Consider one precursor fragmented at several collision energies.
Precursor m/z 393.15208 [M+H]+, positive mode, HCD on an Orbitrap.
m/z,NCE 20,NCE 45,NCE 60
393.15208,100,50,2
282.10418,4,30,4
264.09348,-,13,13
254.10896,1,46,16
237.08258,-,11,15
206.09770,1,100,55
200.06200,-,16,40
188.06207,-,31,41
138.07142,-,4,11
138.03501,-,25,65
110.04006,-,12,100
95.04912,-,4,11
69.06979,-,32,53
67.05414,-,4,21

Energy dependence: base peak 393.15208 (C22H19F2N4O+) at low CE -> 110.04006 (C6H5FN+) at high CE.
1. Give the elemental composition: C22H18F2N4O
2. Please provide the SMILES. c1(N2CCC(C(=O)Nc3ccc(F)cc3)CC2)c(C#N)cnc2ccc(F)cc12
